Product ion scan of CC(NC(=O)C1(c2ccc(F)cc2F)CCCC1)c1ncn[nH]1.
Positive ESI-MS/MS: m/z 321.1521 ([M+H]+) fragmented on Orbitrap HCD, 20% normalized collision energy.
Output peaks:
96.056:10[C4H6N3+] 113.082:10[C4H9N4+] 127.036:2[C7H5F2+] 181.082:100[C11H11F2+] 321.152:21[C16H19F2N4O+]
